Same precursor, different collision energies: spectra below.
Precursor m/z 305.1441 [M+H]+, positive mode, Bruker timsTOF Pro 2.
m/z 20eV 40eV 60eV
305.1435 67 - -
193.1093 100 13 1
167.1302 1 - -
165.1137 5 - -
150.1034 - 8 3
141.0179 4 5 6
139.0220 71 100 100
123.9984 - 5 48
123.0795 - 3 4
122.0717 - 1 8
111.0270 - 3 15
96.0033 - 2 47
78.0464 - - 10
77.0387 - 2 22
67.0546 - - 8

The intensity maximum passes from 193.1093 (C9H13N4O+) at low energy to 139.0220 (C7H7OS+) at high energy.
Formula:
C15H20N4OS
Enter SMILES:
CCc1ccc(C(=O)N2CCC(c3nncn3C)CC2)s1
Proper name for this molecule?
1-(5-ethylthiophene-2-carbonyl)-4-(4-methyl-4H-1,2,4-triazol-3-yl)piperidine
